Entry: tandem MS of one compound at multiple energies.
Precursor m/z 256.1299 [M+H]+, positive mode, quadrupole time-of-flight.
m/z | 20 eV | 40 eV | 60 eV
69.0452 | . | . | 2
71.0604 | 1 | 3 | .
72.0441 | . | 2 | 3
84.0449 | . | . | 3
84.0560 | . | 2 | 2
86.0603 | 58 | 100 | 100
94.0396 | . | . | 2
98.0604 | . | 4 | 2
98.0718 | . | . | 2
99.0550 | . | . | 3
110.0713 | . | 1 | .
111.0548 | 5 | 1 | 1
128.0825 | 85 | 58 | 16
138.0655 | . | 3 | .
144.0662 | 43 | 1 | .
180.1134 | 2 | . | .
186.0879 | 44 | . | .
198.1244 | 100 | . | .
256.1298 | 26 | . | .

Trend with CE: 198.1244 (C9H16N3O2+) dominant early, 86.0603 (C4H8NO+) dominant late.
- Assigned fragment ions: 198.1244 C9H16N3O2+; 186.0879 C7H12N3O3+; 144.0662 C6H10NO3+; 128.0825 C5H10N3O+; 86.0603 C4H8NO+
- What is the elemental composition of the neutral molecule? C11H17N3O4
- What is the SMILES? CC(C)c1nc(C2CN(C(=O)CO)CCO2)no1
